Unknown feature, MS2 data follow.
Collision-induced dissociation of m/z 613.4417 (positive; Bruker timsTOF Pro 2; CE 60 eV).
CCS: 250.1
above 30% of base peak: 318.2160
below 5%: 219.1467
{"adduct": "[2M+Na]+", "neutral_mass": "295.2260", "precursor_ion": "C32H58N6NaO4+", "fragments": "318.2160 C16H29N3NaO2+; 219.1467 C11H20N2NaO+", "formula": "C16H29N3O2", "rdbe": "4", "groups": "amide; urea; piperidine", "smiles": "CC(C)CNC(=O)N1CCCC(CC(=O)NCC2CC2)C1"}
